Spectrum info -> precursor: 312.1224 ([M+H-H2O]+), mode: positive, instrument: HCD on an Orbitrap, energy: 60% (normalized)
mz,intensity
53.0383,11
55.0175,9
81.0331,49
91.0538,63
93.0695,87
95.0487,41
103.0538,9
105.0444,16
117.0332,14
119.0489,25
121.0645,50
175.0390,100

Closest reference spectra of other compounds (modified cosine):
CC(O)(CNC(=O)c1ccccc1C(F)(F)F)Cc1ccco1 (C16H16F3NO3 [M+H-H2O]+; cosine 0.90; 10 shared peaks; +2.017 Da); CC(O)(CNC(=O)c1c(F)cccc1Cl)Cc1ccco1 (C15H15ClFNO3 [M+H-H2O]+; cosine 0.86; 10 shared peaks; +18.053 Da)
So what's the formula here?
C18H19NO5
Formula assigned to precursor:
C18H18NO4+
Groups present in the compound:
amide; alcohol; methoxy; benzene ring; furan
SMILES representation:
COc1cccc2cc(C(=O)NCC(C)(O)Cc3ccco3)oc12
